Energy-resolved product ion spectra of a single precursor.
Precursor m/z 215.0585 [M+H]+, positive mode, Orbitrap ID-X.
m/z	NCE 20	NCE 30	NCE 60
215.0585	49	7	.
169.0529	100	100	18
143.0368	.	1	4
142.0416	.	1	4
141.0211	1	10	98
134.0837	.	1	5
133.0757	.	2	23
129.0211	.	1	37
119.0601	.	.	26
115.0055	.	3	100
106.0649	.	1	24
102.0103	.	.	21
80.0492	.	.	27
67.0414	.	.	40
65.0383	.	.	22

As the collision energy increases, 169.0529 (C8H10ClN2+) gives way to 115.0055 (C4H4ClN2+) as the dominant ion.
{"formula": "C9H11ClN2O2", "name": "2-(4-chloro-3-cyclopropyl-1H-pyrazol-1-yl)propanoic acid", "smiles": "CC(C(=O)O)n1cc(Cl)c(C2CC2)n1"}
